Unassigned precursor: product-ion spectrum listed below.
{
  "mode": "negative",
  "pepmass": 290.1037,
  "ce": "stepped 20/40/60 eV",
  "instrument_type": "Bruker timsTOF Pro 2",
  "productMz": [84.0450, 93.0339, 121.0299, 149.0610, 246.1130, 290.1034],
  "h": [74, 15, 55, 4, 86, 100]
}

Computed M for [M-H]-: 290.1037 + 1.0073 = 291.1110
27 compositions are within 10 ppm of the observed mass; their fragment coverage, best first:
C15H17NO5 +1.0 ppm, 100%
C8H17N7O3S -1.3 ppm, 100%
C12H18FNO6 -2.9 ppm, 100%
Equal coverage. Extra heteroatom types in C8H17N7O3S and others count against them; C15H17NO5 stands (+1.0 ppm, RDBE 8).
Assign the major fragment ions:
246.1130 C14H16NO3-, loss of carbon dioxide (CO2)
149.0610 C9H9O2-, loss of C6H7NO3
121.0299 C7H5O2-, loss of C8H11NO3
93.0339 C6H5O-, loss of C9H11NO4
84.0450 C4H6NO-, loss of C11H10O4
Parts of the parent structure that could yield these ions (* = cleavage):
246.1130 *C1(C(=O)NCCc2ccc3c(c2)OCCO3)CC1
149.0610 *Cc1ccc2c(c1)OCCO2
84.0450 *NC(=O)C1(*)CC1
These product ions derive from O=C(O)C1(C(=O)NCCc2ccc3c(c2)OCCO3)CC1, molecular formula C15H17NO5.
